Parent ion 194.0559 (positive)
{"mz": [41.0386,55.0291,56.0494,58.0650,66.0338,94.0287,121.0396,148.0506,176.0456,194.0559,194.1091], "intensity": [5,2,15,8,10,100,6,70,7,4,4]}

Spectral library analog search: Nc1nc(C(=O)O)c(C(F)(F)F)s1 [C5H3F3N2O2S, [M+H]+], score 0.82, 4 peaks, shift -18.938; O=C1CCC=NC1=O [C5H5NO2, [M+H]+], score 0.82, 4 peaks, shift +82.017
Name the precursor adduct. [M+H]+
Molecular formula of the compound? C8H7N3O3
Annotated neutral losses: H2O (water) to 176.0456; CH2O2 (formic acid (or H2O + CO)) to 148.0506
What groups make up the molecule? carboxylic acid
SMILES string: O=C(O)Cn1ncn2cccc2c1=O
Instrument: Orbitrap ID-X, MSn scans merged into one pseudo-MS2
CE: stepped or merged NCE 15/20/40/60
